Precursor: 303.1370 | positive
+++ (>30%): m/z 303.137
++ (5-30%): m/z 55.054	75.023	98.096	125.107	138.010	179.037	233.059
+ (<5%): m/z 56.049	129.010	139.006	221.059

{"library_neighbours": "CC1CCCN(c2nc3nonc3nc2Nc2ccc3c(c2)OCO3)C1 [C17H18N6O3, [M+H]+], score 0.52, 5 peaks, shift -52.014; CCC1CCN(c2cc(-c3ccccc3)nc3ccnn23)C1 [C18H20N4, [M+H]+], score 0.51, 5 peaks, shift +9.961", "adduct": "[M+H]+", "neutral_mass": "302.1298", "candidate_formulas": "C16H19ClN4 (-0.3 ppm), C16H18F4O (+1.1 ppm), C8H23ClN6O2S (+1.8 ppm), C12H20FN4O2P (-3.5 ppm), C19H17F3 (+4.9 ppm); 20 CHNOPSFCl formulas within 5 ppm", "formula": "C16H19ClN4", "fragments": "233.059 C11H10ClN4+; 221.059 C10H10ClN4+; 98.096 C6H12N+; 75.023 C6H3+; 56.049 C3H6N+; 55.054 C4H7+", "rdbe": "9", "groups": "benzene ring; piperidine; aryl chloride", "smiles": "CC1CCN(c2nc(-c3cccc(Cl)c3)nnc2C)CC1", "instrument": "Orbitrap ID-X, MSn scans merged into one pseudo-MS2", "collision_energy": "merged NCE 20/40/60"}
